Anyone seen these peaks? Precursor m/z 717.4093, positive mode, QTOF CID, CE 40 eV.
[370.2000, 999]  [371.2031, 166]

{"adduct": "[2M+Na]+", "formula": "C20H29NO4", "fragments": "370.2000 C20H29NNaO4+"}
